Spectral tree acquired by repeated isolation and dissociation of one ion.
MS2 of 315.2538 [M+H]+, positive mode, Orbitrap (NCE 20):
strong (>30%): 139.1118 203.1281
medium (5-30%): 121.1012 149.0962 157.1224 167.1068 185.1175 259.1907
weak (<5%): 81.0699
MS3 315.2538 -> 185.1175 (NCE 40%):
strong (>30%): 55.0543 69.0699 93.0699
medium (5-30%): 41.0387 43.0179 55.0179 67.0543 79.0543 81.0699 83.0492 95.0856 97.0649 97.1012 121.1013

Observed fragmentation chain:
C18H35O4+ -(C8H18O)-> C10H17O3+
Question: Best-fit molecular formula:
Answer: C18H34O4
Question: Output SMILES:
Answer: CCCCOC(=O)CCCCCCCCC(=O)OCCCC
Question: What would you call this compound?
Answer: Dibutyl sebacate
